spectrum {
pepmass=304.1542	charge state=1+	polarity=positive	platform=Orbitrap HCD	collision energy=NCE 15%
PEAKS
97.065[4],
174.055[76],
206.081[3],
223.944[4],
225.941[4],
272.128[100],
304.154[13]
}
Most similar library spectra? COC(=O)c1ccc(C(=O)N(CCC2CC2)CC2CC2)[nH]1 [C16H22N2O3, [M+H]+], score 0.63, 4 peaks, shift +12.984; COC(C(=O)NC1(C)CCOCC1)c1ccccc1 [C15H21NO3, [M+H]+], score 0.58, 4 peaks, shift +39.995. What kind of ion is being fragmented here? [M+H]+. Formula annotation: C17H21NO4. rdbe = 8. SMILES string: COCc1c(C(=O)NC2(C)CCOCC2)oc2ccccc12.
